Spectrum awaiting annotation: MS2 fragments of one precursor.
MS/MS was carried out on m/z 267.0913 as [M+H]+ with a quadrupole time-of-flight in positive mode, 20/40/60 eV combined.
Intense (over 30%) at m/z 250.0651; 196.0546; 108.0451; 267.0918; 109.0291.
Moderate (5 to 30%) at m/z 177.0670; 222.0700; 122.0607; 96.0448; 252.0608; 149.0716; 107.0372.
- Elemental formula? C11H14N4O2S
- Identify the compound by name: 2-{[4-methyl-5-(2-methylfuran-3-yl)-4H-1,2,4-triazol-3-yl]sulfanyl}propanamide
- Tentative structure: Cc1occc1-c1nnc(SC(C)C(N)=O)n1C
